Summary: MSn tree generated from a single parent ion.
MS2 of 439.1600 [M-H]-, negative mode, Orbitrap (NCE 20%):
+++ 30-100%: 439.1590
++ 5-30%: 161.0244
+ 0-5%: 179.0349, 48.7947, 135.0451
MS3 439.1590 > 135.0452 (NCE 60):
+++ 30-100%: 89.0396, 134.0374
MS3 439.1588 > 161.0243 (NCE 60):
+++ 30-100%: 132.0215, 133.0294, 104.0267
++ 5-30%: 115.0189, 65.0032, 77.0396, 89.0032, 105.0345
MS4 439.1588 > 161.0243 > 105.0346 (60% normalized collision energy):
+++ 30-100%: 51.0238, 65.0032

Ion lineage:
C21H27O10- -(C13H20O8)-> C8H7O2-
C21H27O10- -(C12H22O7)-> C9H5O3- -(C2O2)-> C7H5O-
FORMULA	C21H28O10
CLASS	Phenylpropanoids and polyketides > Cinnamic acids and derivatives > Hydroxycinnamic acids and derivatives
NP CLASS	Shikimates and Phenylpropanoids; Phenylpropanoids (C6-C3); Cinnamic acids and derivatives
SMILES	C1(OC2OC(CO)C(O)C(O)C2OC(=O)C=Cc2ccc(O)c(O)c2)CCCCC1O
NAME	Grandidentoside
